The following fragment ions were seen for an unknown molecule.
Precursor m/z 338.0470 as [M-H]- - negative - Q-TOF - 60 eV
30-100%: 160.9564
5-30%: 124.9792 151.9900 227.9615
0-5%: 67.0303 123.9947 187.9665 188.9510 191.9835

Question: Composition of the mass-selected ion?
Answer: C15H14Cl2N3O2-
Question: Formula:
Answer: C15H15Cl2N3O2
Question: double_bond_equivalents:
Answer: 9
Question: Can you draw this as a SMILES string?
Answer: O=C(Cn1ccnc1)NC1CCCOc2c1ccc(Cl)c2Cl
Question: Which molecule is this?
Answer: N-(8,9-dichloro-2,3,4,5-tetrahydro-1-benzoxepin-5-yl)-2-(1H-imidazol-1-yl)acetamide
